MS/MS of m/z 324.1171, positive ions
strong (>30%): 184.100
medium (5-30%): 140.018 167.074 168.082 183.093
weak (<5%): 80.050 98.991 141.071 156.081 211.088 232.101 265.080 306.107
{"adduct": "[M+H]+", "neutral_mass": "323.1092", "candidate_formulas": "C13H20F2NO4P (+0.1 ppm), C18H17N3OS (+1.8 ppm), C10H18F5N3OS (+2.3 ppm); 54 CHNOPSFCl formulas within 10 ppm", "formula": "C18H17N3OS", "fragments": "184.100 C12H12N2+, 183.093 C12H11N2+, 168.082 C12H10N+, 167.074 C12H9N+, 140.018 C6H6NOS+", "smiles": "Cc1nc(C(=O)NC(c2ccccc2)c2ccncc2)c(C)s1", "instrument": "Bruker timsTOF Pro 2", "collision_energy": "40 eV", "ccs": "185.3"}
